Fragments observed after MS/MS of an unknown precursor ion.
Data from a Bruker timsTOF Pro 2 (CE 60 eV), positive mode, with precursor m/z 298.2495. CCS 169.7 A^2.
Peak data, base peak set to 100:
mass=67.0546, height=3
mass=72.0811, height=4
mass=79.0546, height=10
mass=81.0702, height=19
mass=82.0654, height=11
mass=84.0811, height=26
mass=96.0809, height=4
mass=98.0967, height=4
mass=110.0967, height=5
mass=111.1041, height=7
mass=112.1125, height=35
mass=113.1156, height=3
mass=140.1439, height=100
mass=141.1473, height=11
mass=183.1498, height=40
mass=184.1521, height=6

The [M+H]+ assignment implies a neutral mass of 298.2495 - 1.0073 = 297.2422 Da.
10 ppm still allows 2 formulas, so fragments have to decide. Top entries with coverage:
C16H31N3O2 +2.0 ppm, 93%
C9H28FN9O +7.2 ppm, 2%
Chosen: C16H31N3O2. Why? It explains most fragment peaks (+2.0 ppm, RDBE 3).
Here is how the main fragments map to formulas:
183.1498 C10H19N2O+, loss of C6H13NO
140.1439 C9H18N+, loss of C7H14N2O2
112.1125 C7H14N+, loss of C9H18N2O2
84.0811 C5H10N+, loss of C11H22N2O2; tetrahydropyridinium (piperidine type)
81.0702 C6H9+, loss of C10H23N3O2
Assign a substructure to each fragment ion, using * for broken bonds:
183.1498 *C(=O)NCCC1CCN(CC)CC1
140.1439 *CCC1CCN(CC)CC1
112.1125 *C1CCN(CC)CC1
81.0702 *CC1(*)CCCC1
Thus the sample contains 1-[2-(1-ethylpiperidin-4-yl)ethyl]-3-[1-(hydroxymethyl)cyclopentyl]urea (C16H31N3O2), drawn as CCN1CCC(CCNC(=O)NC2(CO)CCCC2)CC1.
